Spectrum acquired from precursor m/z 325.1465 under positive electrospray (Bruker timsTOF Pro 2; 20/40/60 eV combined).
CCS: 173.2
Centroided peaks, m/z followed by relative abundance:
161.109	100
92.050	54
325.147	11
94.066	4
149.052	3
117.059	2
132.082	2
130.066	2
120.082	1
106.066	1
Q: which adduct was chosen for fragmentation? [M+H]+
Peak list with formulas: 149.052 C8H6FN2+
Give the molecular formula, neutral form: C18H17FN4O
Annotated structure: Fc1ccc(-c2noc(CN(Cc3cccnc3)C3CC3)n2)cc1
